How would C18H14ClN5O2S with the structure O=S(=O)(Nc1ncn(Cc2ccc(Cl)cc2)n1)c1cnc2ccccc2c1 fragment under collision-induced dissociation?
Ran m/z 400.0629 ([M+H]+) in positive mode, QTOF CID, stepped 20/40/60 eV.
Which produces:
{"peakList": [[89.039, 4, "C7H5+"], [102.047, 3], [125.016, 100, "C7H6Cl+"], [128.050, 5, "C9H6N+"], [129.058, 40, "C9H7N+"], [210.078, 3], [400.064, 69, "C18H15ClN5O2S+"]]}
